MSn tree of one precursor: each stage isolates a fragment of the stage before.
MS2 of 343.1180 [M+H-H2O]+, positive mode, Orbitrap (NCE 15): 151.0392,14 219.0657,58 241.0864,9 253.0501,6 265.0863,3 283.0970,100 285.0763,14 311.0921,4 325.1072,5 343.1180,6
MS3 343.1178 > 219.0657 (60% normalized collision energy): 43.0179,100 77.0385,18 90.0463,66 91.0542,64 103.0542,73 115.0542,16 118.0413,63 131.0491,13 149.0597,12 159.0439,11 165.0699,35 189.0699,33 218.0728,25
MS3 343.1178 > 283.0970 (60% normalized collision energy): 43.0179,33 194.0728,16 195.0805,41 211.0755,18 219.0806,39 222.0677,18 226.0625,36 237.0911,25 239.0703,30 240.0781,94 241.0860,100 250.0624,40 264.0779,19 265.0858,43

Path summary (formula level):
C19H19O6+ -(C7H8O2)-> C12H11O4+
C19H19O6+ -(C2H4O2)-> C17H15O4+
Formula:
C19H20O7
Name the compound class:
Organoheterocyclic compounds / Benzofurans
Which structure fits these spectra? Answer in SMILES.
COC(=O)C1C(CC(C)=O)C=CC(O)C12Oc1cc(C)cc(O)c1C2=O
